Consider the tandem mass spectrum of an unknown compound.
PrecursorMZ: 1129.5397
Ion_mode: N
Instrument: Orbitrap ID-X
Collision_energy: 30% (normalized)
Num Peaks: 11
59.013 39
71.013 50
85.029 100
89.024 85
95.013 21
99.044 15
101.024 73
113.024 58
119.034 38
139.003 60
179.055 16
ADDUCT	[M-H]-
DIAGNOSTIC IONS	113.024 = hexuronic-acid or hexose ring fragment; 59.013 = acetate or sugar cross-ring ion
FORMULA	C55H86O24
CLASS	Terpene glycosides
NP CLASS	Terpenoids / Triterpenoids
GROUPS	carboxylic acid; ester; alcohol; glycoside
SMILES	CC=C(C)C(=O)OC1C(OC(C)=O)C2(CO)C(O)CC3(C)C(=CCC4C5(C)CCC(OC6OC(C(=O)O)C(OC7OC(CO)C(O)C(O)C7O)C(O)C6OC6OC(CO)C(O)C(O)C6O)C(C)(CO)C5CCC43C)C2CC1(C)C
NAME	beta-Escin
REPORTED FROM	Aesculus hippocastanum, Aesculus chinensis, Aesculus turbinata and others
